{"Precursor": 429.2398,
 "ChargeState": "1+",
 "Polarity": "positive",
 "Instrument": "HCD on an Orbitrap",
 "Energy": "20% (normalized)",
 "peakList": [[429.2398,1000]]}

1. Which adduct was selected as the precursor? [M+H]+
2. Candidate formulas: C25H28N6O (+0.1 ppm), C17H30ClFN10 (-0.5 ppm), C20H28F4N6 (+3.2 ppm); 48 CHNOPSFCl formulas within 5 ppm
3. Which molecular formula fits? C25H28N6O
4. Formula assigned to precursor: C25H29N6O+
